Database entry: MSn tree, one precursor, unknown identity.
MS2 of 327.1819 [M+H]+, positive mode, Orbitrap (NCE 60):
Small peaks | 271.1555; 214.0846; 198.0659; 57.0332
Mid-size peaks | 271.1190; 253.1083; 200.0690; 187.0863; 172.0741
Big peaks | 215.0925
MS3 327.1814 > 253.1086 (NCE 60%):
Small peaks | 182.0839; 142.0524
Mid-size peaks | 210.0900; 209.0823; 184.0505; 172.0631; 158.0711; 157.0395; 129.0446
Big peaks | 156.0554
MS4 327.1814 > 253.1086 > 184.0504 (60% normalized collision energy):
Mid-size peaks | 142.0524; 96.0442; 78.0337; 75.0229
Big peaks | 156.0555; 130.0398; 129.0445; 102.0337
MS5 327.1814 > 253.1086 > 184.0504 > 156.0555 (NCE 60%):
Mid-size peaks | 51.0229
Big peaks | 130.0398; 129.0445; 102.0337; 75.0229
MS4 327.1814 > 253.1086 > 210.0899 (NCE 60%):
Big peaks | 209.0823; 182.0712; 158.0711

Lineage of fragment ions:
C18H23N4O2+ -(C4H10O)-> C14H13N4O+ -(C2H3O)-> C12H10N4+
1. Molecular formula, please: C18H22N4O2
2. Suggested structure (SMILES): CCC(=O)Nc1nn(CC(C)C)c2nc3ccc(OC)cc3cc12
